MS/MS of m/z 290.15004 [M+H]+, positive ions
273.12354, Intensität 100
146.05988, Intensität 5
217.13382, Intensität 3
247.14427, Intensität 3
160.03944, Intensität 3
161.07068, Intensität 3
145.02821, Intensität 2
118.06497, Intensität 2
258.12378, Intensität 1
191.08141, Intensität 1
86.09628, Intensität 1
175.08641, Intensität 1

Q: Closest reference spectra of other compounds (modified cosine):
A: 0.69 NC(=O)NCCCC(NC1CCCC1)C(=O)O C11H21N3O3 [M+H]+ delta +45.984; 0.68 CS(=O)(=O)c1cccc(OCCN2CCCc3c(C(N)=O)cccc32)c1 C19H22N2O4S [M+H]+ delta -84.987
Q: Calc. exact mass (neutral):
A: 289.1426
Q: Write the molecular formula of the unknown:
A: C15H19N3O3
Q: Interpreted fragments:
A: 273.12354 C15H17N2O3+, 217.13382 C13H17N2O+, 146.05988 C9H8NO+
Q: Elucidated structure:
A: Cc1ccc(C(N)=O)cc1N1C(=O)CN(CC(C)C)C1=O
Q: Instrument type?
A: Orbitrap ID-X
Q: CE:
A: NCE 30
